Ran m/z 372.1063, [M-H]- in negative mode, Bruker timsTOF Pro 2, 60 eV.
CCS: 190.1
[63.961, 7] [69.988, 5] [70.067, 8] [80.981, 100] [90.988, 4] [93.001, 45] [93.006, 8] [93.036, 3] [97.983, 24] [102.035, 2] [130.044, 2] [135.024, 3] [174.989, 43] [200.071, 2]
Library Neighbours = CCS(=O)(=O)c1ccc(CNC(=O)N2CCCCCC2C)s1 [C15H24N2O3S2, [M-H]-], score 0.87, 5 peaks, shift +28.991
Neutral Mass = 373.1130
Formula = C15H23N3O4S2
Precursor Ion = C15H22N3O4S2-
Name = 4-acetyl-N-{[5-(ethanesulfonyl)thiophen-2-yl]methyl}-1,4-diazepane-1-carboxamide
Smiles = CCS(=O)(=O)c1ccc(CNC(=O)N2CCCN(C(C)=O)CC2)s1
